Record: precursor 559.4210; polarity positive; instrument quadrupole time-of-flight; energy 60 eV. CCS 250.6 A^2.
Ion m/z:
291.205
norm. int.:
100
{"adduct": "[2M+Na]+", "neutral_mass": "268.2151", "formula": "C15H28N2O2", "fragments": "291.205 C15H28N2NaO2+"}
